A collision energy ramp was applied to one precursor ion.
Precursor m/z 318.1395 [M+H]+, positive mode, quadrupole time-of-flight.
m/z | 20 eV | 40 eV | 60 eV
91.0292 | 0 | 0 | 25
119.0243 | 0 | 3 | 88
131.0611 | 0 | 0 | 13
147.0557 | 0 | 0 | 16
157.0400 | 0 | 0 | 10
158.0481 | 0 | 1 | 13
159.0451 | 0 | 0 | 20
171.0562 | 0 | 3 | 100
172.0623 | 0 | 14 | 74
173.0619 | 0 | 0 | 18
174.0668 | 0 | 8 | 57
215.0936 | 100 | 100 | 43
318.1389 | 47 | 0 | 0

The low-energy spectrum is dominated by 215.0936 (C11H11N4O+), the high-energy spectrum by 171.0562 (C10H7N2O+).
FRAGMENTS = 215.0936 C11H11N4O+, 174.0668 C9H8N3O+, 171.0562 C10H7N2O+, 157.0400 C9H5N2O+, 147.0557 C8H7N2O+, 119.0243 C6H3N2O+, 91.0292 C5H3N2+
FORMULA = C15H19N5OS
SMILES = O=C(Nc1ccc(-n2nc(C)cc2C)nc1)N1CCSCC1
